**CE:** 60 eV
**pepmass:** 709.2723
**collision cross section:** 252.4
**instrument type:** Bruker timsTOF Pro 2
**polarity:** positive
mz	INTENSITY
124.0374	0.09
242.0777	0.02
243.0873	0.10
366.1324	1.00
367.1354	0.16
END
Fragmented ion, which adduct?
[2M+Na]+
Which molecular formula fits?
C19H21NO5
What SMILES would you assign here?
c1cccc(C(C)(NC(=O)COc2ccccc2OC)C(=O)OC)c1
